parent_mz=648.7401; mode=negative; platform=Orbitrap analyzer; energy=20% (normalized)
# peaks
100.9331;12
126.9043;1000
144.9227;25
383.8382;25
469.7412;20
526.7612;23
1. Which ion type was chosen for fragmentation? [M+Cl]-
2. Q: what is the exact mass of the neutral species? 613.7697
3. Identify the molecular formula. C11H9I3N2O4
4. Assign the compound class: Benzene and substituted derivatives / Benzoic acids and derivatives
5. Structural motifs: carboxylic acid; amide; benzene ring
6. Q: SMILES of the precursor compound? CNC(=O)c1c(I)c(NC(C)=O)c(I)c(C(=O)O)c1I
7. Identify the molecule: iotalamic acid
